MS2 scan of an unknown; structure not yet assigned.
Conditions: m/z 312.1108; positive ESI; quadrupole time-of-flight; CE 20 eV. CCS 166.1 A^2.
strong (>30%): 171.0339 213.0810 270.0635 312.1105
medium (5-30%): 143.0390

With [M+H]+ as the ion type, we get M = 312.1108 - 1.0073 = 311.1035.
Taking C10H16F3N5OS from the 40 candidates at 10 ppm (+2.4 ppm error, RDBE 4).
Sub-formulas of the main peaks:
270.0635 C7H11F3N5OS+, loss of propene (C3H6)
213.0810 C8H13N4OS+, loss of C2H4F3N
171.0339 C5H7N4OS+, loss of C5H10F3N
143.0390 C4H7N4S+, loss of C6H10F3NO
These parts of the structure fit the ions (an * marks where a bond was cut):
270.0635 *n1c(N)nnc1SC(C)C(=O)NCC(F)(F)F
213.0810 *C(=O)C(C)Sc1nnc(N)n1C(C)C
171.0339 *C(=O)C(C)Sc1nnc(N)n1*
The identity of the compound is CC(Sc1nnc(N)n1C(C)C)C(=O)NCC(F)(F)F, formula C10H16F3N5OS.
The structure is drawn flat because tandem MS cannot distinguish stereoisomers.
